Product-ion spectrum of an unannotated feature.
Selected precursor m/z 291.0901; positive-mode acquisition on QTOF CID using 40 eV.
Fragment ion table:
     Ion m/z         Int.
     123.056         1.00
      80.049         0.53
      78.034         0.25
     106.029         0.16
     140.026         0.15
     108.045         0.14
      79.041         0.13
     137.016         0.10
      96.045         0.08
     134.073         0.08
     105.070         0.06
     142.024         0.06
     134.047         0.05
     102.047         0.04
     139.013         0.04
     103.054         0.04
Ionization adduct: [M+H]+. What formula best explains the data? C15H15ClN2O2. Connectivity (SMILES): COCC(NC(=O)c1cccnc1)c1ccc(Cl)cc1.
